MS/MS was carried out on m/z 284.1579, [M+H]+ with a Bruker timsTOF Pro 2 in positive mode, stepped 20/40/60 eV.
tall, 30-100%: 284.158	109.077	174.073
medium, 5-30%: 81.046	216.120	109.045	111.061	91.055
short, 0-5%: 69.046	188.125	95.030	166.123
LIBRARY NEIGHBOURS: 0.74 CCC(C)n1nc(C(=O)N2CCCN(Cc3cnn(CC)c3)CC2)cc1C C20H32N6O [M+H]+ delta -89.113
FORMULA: C14H19F2N3O
RDBE: 6
GROUPS: amide; piperidine; pyrazole
SMILES: O=C(C(CC)n1cccn1)N1CCC2(CC1)CC2(F)F
